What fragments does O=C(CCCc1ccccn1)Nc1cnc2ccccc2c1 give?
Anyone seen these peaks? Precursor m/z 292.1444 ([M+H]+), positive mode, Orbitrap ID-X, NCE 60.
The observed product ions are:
110.060/144
120.080/999
128.049/23
145.075/78
148.075/37
